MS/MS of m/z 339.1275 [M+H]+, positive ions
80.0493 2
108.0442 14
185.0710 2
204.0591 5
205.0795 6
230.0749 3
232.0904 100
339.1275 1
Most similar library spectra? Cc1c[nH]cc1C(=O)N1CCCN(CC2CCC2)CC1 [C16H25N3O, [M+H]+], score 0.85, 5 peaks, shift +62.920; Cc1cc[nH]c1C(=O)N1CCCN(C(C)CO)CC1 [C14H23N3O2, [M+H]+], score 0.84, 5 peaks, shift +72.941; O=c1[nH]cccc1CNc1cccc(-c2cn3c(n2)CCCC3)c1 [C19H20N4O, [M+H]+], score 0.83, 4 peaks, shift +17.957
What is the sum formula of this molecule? C18H18N4OS
Peak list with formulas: 232.0904 C12H14N3S+; 230.0749 C12H12N3S+; 204.0591 C10H10N3S+; 108.0442 C6H6NO+
Functional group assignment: pyridine, thiophene, pyrimidine
Annotated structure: c1cnc2c(c1)CN(c1ncnc3sc4c(c13)CCCC4)CCO2
Instrument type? Orbitrap ID-X
Energy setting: NCE 45%
